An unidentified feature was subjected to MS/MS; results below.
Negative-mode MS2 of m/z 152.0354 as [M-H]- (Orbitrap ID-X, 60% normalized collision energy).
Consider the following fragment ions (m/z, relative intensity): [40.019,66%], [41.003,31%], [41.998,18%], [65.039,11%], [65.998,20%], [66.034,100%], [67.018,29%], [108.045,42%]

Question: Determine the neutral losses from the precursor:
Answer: CO2 (carbon dioxide) to 108.045
Question: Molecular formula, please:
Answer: C7H7NO3
Question: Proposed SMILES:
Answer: Nc1ccc(C(=O)O)c(O)c1
Question: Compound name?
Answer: 4-Aminosalicylic acid
